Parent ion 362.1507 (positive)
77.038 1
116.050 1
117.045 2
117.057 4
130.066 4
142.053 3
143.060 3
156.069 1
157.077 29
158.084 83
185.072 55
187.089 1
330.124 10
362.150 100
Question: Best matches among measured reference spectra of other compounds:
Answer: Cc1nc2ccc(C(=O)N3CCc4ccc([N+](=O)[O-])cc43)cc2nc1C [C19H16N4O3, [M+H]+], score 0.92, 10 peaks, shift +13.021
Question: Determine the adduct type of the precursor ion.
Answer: [M+H]+
Question: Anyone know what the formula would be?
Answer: C21H19N3O3
Question: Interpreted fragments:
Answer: 330.124 C20H16N3O2+, 185.072 C11H9N2O+, 158.084 C10H10N2+, 157.077 C10H9N2+, 117.057 C8H7N+
Question: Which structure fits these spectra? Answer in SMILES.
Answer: c1(C(=O)N2CCc3cc(C(=O)OC)ccc32)ccc2nc(C)c(C)nc2c1
Question: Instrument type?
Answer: Bruker timsTOF Pro 2
Question: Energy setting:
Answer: 20/40/60 eV combined
Question: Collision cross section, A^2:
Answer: 197.0
